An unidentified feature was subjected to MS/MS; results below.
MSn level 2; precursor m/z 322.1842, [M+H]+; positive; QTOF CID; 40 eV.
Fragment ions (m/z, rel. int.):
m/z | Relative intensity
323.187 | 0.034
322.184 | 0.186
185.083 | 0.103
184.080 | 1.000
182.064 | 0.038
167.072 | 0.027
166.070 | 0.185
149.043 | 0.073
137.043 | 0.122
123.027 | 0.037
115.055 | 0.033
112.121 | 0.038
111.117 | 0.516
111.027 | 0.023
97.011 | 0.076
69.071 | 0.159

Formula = C18H27NO2S
Smiles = CC1(C)CCCC(C(=O)N2CC(CO)C(c3ccsc3)C2)C1
Name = [(3S,4R)-1-(3,3-dimethylcyclohexanecarbonyl)-4-(thiophen-3-yl)pyrrolidin-3-yl]methanol
